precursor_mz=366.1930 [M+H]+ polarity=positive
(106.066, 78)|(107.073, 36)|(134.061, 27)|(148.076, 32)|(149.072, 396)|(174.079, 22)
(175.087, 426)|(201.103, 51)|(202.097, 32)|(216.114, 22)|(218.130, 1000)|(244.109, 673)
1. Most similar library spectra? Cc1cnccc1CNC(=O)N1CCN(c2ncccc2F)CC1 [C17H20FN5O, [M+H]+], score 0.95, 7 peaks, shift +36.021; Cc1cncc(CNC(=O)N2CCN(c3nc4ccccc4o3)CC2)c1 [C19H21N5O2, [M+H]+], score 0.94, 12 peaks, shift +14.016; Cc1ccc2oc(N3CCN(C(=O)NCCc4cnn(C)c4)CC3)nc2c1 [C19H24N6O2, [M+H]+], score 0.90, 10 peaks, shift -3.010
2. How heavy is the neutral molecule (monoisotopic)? 365.1852
3. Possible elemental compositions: C20H23N5O2 (+1.5 ppm), C19H27NO6 (+5.2 ppm), C13H28N5O5P (+8.0 ppm), C17H24F5N3 (-9.1 ppm); 42 CHNOPSFCl formulas within 10 ppm
4. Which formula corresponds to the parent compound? C20H23N5O2
5. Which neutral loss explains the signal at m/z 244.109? C7H10N2
6. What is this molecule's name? 4-(5-methyl-1,3-benzoxazol-2-yl)-N-[(5-methylpyridin-3-yl)methyl]piperazine-1-carboxamide
7. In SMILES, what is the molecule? c1c(C)ccc2oc(N3CCN(C(=O)NCc4cncc(C)c4)CC3)nc12
8. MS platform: Bruker timsTOF Pro 2
9. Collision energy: 40 eV
10. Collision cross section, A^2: 180.4
